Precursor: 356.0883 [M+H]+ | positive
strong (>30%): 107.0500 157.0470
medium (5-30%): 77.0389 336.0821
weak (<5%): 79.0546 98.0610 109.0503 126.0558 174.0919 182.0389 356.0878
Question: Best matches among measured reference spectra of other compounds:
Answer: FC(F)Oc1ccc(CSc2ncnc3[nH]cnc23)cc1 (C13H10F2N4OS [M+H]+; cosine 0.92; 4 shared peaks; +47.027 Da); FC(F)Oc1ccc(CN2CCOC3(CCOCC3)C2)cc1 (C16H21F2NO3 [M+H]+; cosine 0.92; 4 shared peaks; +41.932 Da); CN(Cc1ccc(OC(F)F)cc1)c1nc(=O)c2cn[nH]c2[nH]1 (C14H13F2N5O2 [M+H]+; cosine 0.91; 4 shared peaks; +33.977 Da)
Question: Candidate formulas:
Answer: C15H15F2N3O3S (+2.3 ppm), C26H10FN (+3.6 ppm), C15H12F3N3O4 (+8.5 ppm), C11H11F2N9OS (+9.8 ppm); 115 CHNOPSFCl formulas within 10 ppm
Question: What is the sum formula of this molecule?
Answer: C15H15F2N3O3S
Question: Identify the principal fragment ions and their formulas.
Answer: 336.0821 C15H15FN3O3S+; 157.0470 C8H7F2O+; 77.0389 C6H5+
Question: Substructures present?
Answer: lactam, thioether, benzene ring
Question: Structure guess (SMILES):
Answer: O=C1CCCN1Cc1nnc(SCc2ccc(OC(F)F)cc2)o1
Question: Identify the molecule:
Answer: 1-{[5-({[4-(difluoromethoxy)phenyl]methyl}sulfanyl)-1,3,4-oxadiazol-2-yl]methyl}pyrrolidin-2-one
Question: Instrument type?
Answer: Bruker timsTOF Pro 2
Question: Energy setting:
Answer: stepped 20/40/60 eV
Question: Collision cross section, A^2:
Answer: 176.5
